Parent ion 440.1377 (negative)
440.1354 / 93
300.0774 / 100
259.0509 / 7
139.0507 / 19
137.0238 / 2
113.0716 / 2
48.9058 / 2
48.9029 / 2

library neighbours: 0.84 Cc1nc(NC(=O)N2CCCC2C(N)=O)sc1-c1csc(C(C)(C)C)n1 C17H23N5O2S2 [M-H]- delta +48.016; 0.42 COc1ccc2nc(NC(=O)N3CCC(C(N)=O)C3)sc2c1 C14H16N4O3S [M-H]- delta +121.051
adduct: [M-H]-
candidate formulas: C19H22F3N5O2S (+0.8 ppm), C13H25Cl2F4N7O (+3.6 ppm), C13H24F5N5O4S (-4.4 ppm), C26H23ClF3N (-4.8 ppm); 107 CHNOPSFCl formulas within 5 ppm
formula: C19H22F3N5O2S
precursor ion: C19H21F3N5O2S-
fragments: 139.0507 C6H7N2O2-
name: alpelisib
smiles: C(N)(=O)C1CCCN1C(=O)Nc1nc(C)c(-c2ccnc(C(C)(C)C(F)(F)F)c2)s1
instrument: Orbitrap ID-X
collision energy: NCE 20%
